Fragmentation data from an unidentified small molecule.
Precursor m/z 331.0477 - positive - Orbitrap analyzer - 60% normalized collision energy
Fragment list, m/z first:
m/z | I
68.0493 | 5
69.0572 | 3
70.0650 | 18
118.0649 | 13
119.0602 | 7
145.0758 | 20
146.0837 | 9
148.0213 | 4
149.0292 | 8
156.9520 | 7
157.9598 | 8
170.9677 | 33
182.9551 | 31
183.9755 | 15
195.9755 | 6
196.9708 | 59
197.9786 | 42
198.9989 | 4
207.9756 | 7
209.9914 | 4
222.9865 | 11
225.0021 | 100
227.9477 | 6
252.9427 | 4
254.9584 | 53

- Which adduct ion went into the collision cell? [M+H]+
- Neutral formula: C13H19BrN2OS
- Connectivity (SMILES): CC(C)(C)[S+]([O-])N1CCCC1c1cncc(Br)c1
